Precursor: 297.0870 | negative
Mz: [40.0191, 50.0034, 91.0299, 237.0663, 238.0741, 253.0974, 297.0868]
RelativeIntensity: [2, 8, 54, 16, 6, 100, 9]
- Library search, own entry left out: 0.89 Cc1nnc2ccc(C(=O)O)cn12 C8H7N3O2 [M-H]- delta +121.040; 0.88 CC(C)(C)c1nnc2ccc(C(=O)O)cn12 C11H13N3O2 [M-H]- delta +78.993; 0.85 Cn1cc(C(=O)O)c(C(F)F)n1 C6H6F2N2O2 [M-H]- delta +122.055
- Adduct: [M-H]-
- Monoisotopic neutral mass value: 298.0954
- Which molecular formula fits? C16H14N2O4
- Name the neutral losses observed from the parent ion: CO2 (carbon dioxide) to 253.0974
- Substructure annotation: carboxylic acid; benzene ring; pyridine
- What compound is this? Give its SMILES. CC(C)c1ccc2oc3nc(N)c(C(=O)O)cc3c(=O)c2c1
- Any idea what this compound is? amlexanox
- MS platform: Orbitrap ID-X, MSn scans merged into one pseudo-MS2
- Energy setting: NCE 20/30/40/60 merged
